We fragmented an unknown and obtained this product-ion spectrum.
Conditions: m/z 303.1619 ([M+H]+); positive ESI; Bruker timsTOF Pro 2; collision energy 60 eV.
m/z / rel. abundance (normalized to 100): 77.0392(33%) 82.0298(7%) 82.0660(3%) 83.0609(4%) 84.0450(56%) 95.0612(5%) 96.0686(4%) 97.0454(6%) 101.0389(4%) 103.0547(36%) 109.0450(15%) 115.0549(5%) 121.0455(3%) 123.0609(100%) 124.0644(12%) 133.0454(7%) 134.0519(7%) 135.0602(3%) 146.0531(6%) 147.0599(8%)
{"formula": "C16H19FN4O", "smiles": "Cc1cc(F)ccc1C1CCN(C(=O)c2cn(C)nn2)CC1", "name": "4-(4-fluoro-2-methylphenyl)-1-(1-methyl-1H-1,2,3-triazole-4-carbonyl)piperidine"}
